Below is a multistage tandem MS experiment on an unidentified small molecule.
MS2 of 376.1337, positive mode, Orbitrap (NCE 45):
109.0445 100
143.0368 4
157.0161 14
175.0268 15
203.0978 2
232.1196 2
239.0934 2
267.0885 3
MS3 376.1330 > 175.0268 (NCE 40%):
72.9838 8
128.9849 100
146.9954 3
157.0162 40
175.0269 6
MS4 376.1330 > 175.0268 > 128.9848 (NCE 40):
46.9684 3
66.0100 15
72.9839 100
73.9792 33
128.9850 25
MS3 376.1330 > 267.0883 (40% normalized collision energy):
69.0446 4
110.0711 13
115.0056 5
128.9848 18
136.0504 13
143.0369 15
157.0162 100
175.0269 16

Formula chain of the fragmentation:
C18H20ClFN5O+ -(C7H6F)-> C11H14ClN5O+
ADDUCT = [M+H]+
FORMULA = C18H19ClFN5O
SMILES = CCn1cc(Cl)c(C(=O)Nc2c(C)nn(Cc3cccc(F)c3)c2C)n1
